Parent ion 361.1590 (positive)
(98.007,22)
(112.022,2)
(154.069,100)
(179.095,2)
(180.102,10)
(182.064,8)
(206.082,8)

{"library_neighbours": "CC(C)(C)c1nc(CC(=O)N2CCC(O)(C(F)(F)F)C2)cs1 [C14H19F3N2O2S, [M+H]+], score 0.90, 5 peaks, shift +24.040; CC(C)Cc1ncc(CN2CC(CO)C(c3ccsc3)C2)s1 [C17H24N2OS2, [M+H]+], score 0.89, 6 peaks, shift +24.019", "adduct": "[M+H]+", "formula": "C19H24N2O3S", "groups": "amide; methoxy; benzene ring; thiazole", "smiles": "COc1ccc2c(c1)N(C(=O)Cc1csc(C(C)(C)C)n1)CC(C)O2", "instrument": "Bruker timsTOF Pro 2", "collision_energy": "40 eV", "ccs": "191.6"}
